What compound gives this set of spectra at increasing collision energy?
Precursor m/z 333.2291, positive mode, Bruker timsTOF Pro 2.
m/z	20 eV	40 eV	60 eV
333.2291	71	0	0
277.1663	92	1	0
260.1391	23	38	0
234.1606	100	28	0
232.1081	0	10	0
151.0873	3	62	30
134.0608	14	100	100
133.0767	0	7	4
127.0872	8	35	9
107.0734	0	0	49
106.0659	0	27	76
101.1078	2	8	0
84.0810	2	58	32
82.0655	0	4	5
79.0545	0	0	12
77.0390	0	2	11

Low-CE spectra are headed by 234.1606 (C13H20N3O+); high-CE spectra are headed by 134.0608 (C8H8NO+).
ADDUCT: [M+H]+
FRAGMENTS: 277.1663 C14H21N4O2+; 260.1391 C14H18N3O2+; 234.1606 C13H20N3O+; 151.0873 C8H11N2O+; 134.0608 C8H8NO+; 127.0872 C6H11N2O+; 107.0734 C7H9N+; 106.0659 C7H8N+
FORMULA: C18H28N4O2
SMILES: Cc1ccc(CC(=O)NC2CCN(C(=O)NC(C)(C)C)CC2)cn1
